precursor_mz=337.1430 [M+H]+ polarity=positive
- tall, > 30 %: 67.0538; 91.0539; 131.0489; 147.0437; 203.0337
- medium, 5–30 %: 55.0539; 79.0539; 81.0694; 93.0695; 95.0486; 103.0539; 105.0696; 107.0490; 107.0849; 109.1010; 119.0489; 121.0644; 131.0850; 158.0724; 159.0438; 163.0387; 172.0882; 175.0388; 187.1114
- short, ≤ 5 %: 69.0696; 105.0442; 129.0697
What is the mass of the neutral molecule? 336.1362
Possible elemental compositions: C8H23Cl2FN8O (+0.4 ppm), C21H20O4 (-1.3 ppm), C13H22ClFN4O3 (-2.2 ppm), C16H29ClOS2 (+2.6 ppm), C15H26Cl2N2O2 (-4.2 ppm); 32 CHNOPSFCl formulas within 5 ppm
Elemental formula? C21H20O4
Write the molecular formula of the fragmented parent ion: C21H21O4+
MS2 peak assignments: 203.0337 C11H7O4+, 159.0438 C10H7O2+, 93.0695 C7H9+, 91.0539 C7H7+, 67.0538 C5H7+
Into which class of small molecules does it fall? Coumarins and derivatives
Structure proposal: C=C(C)C=CCC(C)=CCOc1c2ccoc2cc2oc(=O)ccc12
Compound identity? Anhydronotoptol
Which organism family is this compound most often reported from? Apiaceae
Instrument: Orbitrap ID-X
CE: NCE 60
